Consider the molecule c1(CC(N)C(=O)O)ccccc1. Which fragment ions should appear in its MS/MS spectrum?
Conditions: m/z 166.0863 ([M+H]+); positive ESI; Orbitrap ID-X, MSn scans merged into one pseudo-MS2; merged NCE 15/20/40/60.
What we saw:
strong (>30%): 103.054 [C8H7+] 120.081 [C8H10N+]
medium (5-30%): 51.023 77.038 [C6H5+] 91.054 [C7H7+] 95.049
weak (<5%): 65.039 79.054 [C6H7+] 93.070 [C7H9+] 166.086 [C9H12NO2+]
